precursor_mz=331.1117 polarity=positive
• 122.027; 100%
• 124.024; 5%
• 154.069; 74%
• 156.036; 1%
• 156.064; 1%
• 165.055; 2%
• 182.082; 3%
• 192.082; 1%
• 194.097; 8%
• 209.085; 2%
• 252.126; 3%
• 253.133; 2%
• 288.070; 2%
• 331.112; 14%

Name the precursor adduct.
[M+H]+
Formula:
C17H18N2O3S
Formula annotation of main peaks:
194.097 C14H12N+; 122.027 C3H8NO2S+
Output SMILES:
CN(CC(=O)Nc1ccc2c(c1)Cc1ccccc1-2)S(C)(=O)=O
MS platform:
Bruker timsTOF Pro 2
Collision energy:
20 eV
Collision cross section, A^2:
180.7
